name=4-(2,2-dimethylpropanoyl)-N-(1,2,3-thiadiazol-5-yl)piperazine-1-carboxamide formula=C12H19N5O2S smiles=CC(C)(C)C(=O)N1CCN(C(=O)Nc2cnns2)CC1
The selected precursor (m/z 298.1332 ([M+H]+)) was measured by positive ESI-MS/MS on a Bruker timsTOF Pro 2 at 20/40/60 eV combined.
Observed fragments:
71.9914 | 6; 113.0717 | 21 = C5H9N2O+; 127.9920 | 100 = C3H2N3OS+; 171.1498 | 75 = C9H19N2O+; 186.0704 | 52; 197.1290 | 5 = C10H17N2O2+; 270.1275 | 36; 298.1345 | 21 = C12H20N5O2S+
